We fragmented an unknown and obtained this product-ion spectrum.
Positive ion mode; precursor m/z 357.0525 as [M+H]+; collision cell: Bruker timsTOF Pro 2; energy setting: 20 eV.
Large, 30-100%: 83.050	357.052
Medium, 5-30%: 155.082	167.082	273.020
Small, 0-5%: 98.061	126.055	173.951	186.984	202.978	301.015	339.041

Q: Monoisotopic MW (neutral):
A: 356.0443
Q: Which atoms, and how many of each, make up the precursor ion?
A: C14H15Cl2N4O3+
Q: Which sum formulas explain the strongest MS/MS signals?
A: 273.020 C11H11Cl2N2O2+; 202.978 C7H5Cl2N2O+; 173.951 C6H2Cl2NO+; 167.082 C8H11N2O2+; 155.082 C7H11N2O2+; 83.050 C5H7O+
Q: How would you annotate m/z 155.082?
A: C7H11N2O2+
Q: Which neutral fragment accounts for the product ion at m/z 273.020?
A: C3H4N2O
Q: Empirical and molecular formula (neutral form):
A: C14H14Cl2N4O3
Q: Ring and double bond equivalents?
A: 9
Q: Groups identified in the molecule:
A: amide; pyridine; aryl chloride
Q: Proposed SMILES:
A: Cc1noc(C2OCCC2CNC(=O)c2c(Cl)cncc2Cl)n1
Q: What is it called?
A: 3,5-dichloro-N-{[(2S,3S)-2-(3-methyl-1,2,4-oxadiazol-5-yl)oxolan-3-yl]methyl}pyridine-4-carboxamide
